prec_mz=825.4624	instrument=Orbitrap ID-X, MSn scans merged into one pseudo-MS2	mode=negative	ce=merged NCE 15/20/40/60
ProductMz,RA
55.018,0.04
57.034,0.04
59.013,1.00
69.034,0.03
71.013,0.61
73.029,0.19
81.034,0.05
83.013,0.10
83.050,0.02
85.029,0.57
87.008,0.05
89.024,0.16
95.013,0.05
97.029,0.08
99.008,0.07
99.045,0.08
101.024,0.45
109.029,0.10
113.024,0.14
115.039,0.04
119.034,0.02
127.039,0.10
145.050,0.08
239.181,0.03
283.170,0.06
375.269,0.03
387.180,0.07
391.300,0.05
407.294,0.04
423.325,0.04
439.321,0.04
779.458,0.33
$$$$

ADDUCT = [M+HCOO]-
NEUTRAL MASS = 780.4660
FORMULA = C42H68O13
CLASS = Lipids and lipid-like molecules > Prenol lipids
SMILES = CC1OC(OC2CCC3(C)C(CCC4(C)C3C=CC3=C5CC(C)(C)CCC5(CO)C(O)CC34C)C2(C)CO)C(O)C(OC2OC(CO)C(O)C(O)C2O)C1O
NAME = saikosaponin B
REPORTED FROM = Bupleurum falcatum, Bupleurum smithii, Bupleurum chinense
